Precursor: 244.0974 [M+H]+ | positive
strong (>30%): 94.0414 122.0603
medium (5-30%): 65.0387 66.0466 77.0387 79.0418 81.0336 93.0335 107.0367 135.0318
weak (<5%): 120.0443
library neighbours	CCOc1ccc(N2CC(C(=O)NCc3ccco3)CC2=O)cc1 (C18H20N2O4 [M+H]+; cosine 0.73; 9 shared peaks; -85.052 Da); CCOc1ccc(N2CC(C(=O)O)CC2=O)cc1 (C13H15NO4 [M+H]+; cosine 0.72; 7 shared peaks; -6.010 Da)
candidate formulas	C14H13NO3 (+2.4 ppm), C9H13F4NO2 (+7.7 ppm), C6H18ClN5OS (-8.0 ppm), C7H10FN7O2 (+8.7 ppm); 16 CHNOPSFCl formulas within 10 ppm
formula	C14H13NO3
precursor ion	C14H14NO3+
fragments	135.0318 C7H5NO2+, 122.0603 C7H8NO+, 107.0367 C6H5NO+, 94.0414 C6H6O+, 93.0335 C6H5O+, 79.0418 C5H5N+, 77.0387 C6H5+, 65.0387 C5H5+
groups	phenol; carbamate; benzene ring
smiles	CN(C(=O)Oc1ccccc1)c1ccc(O)cc1
instrument	Bruker timsTOF Pro 2
collision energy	60 eV
ccs	154.0
